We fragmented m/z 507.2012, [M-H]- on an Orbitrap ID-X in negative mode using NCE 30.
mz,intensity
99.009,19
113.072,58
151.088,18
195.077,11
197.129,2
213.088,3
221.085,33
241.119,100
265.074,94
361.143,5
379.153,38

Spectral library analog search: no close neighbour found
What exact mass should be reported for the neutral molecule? 508.2089
Provide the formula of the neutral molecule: C24H33ClN4O6
Major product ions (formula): 379.153 C18H24ClN4O3-; 265.074 C13H14ClN2O2-; 241.119 C11H17N2O4-; 221.085 C12H14ClN2-; 113.072 C5H9N2O-
Structure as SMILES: CCOC1OC(=O)CC1NC(=O)C1CCCN1C(=O)C(NC(=O)c1ccc(N)c(Cl)c1)C(C)(C)C
Name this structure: Belnacasan
